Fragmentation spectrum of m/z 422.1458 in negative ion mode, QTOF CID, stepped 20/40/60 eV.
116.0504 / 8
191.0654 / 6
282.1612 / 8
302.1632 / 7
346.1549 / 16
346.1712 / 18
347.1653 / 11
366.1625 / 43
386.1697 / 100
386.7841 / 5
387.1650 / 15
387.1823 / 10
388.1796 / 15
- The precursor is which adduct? [M+Cl]-
- Computed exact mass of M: 387.1770
- Possible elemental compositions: C16H26F5N3S (-0.9 ppm), C18H24F3N3O3 (-1.5 ppm), C26H26ClN (+2.6 ppm), C20H28ClF2NO2 (-3.3 ppm), C17H30N3O3PS (+4.8 ppm); 79 CHNOPSFCl formulas within 10 ppm
- Top-ranked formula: C18H24F3N3O3
- Exercise: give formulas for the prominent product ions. 386.1697 C18H23F3N3O3-, 366.1625 C18H22F2N3O3-, 347.1653 C18H22FN3O3-
- What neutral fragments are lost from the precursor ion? ClH (hydrogen chloride) to 386.1697
- Key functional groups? carboxylic acid, amide, piperidine, pyrazole, trifluoromethyl
- Putative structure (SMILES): C(=O)(C(C)c1c(C)nn(CC(F)(F)F)c1C)N1CCCC2(CC2C(=O)O)C1
